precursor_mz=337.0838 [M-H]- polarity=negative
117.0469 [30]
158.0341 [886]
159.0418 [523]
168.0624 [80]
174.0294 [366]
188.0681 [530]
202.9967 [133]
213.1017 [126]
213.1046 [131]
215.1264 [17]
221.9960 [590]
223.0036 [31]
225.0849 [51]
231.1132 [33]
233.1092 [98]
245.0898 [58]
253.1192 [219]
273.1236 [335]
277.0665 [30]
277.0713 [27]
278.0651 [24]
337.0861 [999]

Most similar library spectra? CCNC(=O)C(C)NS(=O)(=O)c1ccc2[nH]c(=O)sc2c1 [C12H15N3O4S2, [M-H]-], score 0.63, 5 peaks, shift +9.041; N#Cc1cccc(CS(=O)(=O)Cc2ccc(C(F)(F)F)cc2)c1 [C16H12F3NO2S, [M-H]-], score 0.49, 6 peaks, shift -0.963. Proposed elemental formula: C13H17F3N2O3S. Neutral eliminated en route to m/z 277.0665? F3H3. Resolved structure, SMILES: CCN(CC(=O)NC)S(=O)(=O)c1ccc(C)c(C(F)(F)F)c1. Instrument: Bruker timsTOF Pro 2. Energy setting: 20/40/60 eV combined. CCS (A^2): 165.7.
